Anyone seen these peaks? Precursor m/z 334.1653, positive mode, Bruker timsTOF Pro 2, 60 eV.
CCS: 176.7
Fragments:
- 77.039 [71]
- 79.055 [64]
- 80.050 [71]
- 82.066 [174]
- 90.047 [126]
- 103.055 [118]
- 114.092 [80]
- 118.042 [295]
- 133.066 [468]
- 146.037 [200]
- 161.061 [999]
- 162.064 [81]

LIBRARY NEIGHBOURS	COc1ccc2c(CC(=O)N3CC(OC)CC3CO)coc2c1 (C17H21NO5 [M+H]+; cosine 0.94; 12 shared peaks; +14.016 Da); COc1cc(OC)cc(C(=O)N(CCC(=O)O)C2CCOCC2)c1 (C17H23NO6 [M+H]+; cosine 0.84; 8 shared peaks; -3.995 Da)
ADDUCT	[M+H]+
CANDIDATE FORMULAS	C18H23NO5 (+1.2 ppm), C19H27NS2 (-1.4 ppm), C19H24FNOS (+5.3 ppm), C11H20FN7O4 (+5.8 ppm), C16H20FN5O2 (-6.2 ppm); 39 CHNOPSFCl formulas within 10 ppm
FORMULA	C18H23NO5
DIAGNOSTIC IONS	77.039 = phenyl
SMILES	COCC1CC(OC)CN1C(=O)Cc1coc2cc(OC)ccc12
